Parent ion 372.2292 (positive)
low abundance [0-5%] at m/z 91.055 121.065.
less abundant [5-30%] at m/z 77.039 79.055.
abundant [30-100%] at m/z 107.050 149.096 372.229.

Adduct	[M+H]+
Formula	C21H29N3O3
Fragments	149.096 C10H13O+, 107.050 C7H7O+, 77.039 C6H5+
Smiles	COC1(c2nc(C3CC3)no2)CCN(Cc2ccccc2OC(C)C)CC1
Instrument	Bruker timsTOF Pro 2
Collision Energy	20/40/60 eV combined
Ccs	194.7
